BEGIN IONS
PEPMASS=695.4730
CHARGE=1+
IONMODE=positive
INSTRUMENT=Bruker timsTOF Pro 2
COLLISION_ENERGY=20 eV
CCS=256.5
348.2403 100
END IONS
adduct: [2M+H]+
formula: C18H29N5O2
rdbe: 7
